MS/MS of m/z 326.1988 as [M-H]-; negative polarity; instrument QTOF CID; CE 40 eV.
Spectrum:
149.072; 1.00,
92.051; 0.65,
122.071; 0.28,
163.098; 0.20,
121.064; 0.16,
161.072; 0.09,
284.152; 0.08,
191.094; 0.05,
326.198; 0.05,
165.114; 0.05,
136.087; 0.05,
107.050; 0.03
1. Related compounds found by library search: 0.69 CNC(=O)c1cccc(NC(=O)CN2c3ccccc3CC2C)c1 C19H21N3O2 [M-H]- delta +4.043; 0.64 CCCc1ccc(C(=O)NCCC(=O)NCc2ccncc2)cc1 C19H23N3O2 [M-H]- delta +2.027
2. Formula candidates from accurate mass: C18H25N5O (+0.5 ppm), C14H30FNO6 (+1.1 ppm), C12H30ClN5O3 (+7.2 ppm); 19 CHNOPSFCl formulas within 10 ppm
3. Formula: C18H25N5O
4. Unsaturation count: 9
5. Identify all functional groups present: amide; tertiary amine; benzene ring; piperidine
6. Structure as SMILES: C1CCC(c2nncn2C(C)C)CN1CC(=O)Nc1ccccc1
